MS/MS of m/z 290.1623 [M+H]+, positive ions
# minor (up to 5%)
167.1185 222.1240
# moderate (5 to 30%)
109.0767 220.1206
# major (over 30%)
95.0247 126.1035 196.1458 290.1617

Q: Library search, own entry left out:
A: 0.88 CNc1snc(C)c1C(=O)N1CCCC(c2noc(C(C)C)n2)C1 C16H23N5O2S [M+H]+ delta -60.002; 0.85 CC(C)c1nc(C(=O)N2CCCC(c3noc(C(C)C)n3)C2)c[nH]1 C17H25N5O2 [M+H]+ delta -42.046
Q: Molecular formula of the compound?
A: C14H19N5O2
Q: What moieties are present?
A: amide, piperidine, imidazole
Q: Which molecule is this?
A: 1-(1H-imidazole-5-carbonyl)-3-[5-(propan-2-yl)-1,2,4-oxadiazol-3-yl]piperidine
Q: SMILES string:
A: CC(C)c1nc(C2CCCN(C(=O)c3cnc[nH]3)C2)no1
Q: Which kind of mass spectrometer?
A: Bruker timsTOF Pro 2
Q: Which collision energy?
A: 20/40/60 eV combined
Q: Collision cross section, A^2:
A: 169.4
